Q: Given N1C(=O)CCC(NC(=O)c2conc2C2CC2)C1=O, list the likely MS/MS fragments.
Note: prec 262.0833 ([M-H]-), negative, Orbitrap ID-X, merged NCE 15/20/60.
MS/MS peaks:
mz,intensity,formula
41.0028,23,C2HO-
41.9981,431,CNO-
52.0188,22,C3H2N-
67.0296,23,C3H3N2-
68.0137,20,C3H2NO-
82.0293,68,C4H4NO-
108.0451,38,C6H6NO-
109.0403,73,C5H5N2O-
110.0243,263,C5H4NO2-
127.0508,999,C5H7N2O2-
151.0508,55,C7H7N2O2-
152.0348,528,
153.0300,31,C6H5N2O3-
195.0406,403,
262.0828,258,C12H12N3O4-
